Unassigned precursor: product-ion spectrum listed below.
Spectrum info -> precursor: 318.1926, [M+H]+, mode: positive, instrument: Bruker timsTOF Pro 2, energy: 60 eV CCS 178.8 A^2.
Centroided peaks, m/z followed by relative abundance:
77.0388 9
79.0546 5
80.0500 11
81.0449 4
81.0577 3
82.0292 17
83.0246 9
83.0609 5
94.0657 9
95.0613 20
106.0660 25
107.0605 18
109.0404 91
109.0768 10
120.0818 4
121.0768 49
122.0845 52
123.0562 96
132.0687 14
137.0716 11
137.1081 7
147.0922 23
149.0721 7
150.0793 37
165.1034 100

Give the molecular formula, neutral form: C16H23N5O2. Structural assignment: O=C(c1cn(C)nc1C(C)(C)C)N1CCC(c2nc(C)no2)C1.
